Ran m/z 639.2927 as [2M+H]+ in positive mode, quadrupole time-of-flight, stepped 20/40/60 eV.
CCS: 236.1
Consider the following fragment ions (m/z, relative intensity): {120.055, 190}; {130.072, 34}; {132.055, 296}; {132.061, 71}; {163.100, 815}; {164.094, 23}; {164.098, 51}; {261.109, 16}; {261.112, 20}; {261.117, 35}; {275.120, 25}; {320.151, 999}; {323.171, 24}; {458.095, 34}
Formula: C18H17N5O
Fragments: 320.151 C18H18N5O+, 163.100 C8H11N4+, 132.055 C7H6N3+, 120.055 C6H6N3+
Rdbe: 13
Smiles: CN(Cc1nnc2ccccn12)C(=O)Cc1c[nH]c2ccccc12
